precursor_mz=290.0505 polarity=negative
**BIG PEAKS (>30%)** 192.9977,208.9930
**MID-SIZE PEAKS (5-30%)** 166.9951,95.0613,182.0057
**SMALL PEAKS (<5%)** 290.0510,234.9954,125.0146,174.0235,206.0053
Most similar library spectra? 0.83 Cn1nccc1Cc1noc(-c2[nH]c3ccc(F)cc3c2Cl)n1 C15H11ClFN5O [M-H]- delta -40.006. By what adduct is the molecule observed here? [M-H]-. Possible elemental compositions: C14H11ClFN3O (+1.1 ppm), C16H15Cl2N (-1.3 ppm), C17H10ClN3 (+5.0 ppm), C9H17ClF2NO3P (-8.5 ppm), C8H16Cl2FN3O3 (+8.6 ppm); 47 CHNOPSFCl formulas within 10 ppm. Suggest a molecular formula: C14H11ClFN3O. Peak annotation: 234.9954 C10H3ClFN3O-, 166.9951 C8H3ClFN-, 95.0613 C5H7N2-. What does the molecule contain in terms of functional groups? benzene ring, indole, aryl fluoride, aryl chloride. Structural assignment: Fc1ccc2[nH]c(-c3nc(CC4CC4)no3)c(Cl)c2c1. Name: 3-chloro-2-[3-(cyclopropylmethyl)-1,2,4-oxadiazol-5-yl]-5-fluoro-1H-indole. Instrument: Bruker timsTOF Pro 2. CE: 40 eV. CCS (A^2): 165.3.
